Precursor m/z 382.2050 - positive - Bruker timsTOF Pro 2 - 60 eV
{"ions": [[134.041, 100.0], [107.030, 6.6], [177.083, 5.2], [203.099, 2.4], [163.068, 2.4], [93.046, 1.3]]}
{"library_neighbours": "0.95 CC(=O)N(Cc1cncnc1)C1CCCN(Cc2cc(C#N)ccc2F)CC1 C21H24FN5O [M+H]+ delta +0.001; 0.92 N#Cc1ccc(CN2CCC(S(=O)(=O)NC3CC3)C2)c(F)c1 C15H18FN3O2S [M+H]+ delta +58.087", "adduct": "[M+H]+", "formula": "C21H24FN5O", "fragments": "177.083 C10H10FN2+, 134.041 C8H5FN+, 107.030 C7H4F+", "rdbe": "12", "smiles": "C(#N)c1cc(F)ccc1CN1CCCC(N(Cc2cncnc2)C(C)=O)CC1", "name": "N-{1-[(2-cyano-4-fluorophenyl)methyl]azepan-4-yl}-N-[(pyrimidin-5-yl)methyl]acetamide"}
